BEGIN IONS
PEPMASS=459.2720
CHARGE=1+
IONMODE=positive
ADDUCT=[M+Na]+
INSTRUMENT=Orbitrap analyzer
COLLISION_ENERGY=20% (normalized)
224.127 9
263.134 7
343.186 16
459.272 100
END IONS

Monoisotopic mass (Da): 436.2825
Possible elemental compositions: C25H40O6 (+0.7 ppm), C23H40ClF3N2 (-1.0 ppm), C18H38ClFN8O (-3.1 ppm), C13H35F3N10O3 (-4.1 ppm); 27 CHNOPSFCl formulas within 5 ppm
What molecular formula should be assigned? C25H40O6
What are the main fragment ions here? 343.186 C19H28NaO4+
Write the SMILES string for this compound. CCC(C)(C)C(=O)OC1CC(C)C=C2C=CC(C)C(CCC(O)CC(O)CC(=O)O)C21
Compound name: Simvastatin acid
